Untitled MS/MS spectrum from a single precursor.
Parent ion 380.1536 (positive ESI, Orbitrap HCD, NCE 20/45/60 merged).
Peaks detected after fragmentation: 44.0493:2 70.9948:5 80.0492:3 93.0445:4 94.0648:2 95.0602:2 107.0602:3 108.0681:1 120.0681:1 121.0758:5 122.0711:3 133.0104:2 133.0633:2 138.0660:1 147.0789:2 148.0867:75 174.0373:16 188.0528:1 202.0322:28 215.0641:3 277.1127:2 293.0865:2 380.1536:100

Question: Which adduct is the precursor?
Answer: [M+H]+
Question: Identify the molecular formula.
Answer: C20H21N5OS
Question: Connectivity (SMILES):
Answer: Cc1ccc(N2CC(N(C)C(=O)c3sc(-c4ccccc4)nc3C)C2)nn1
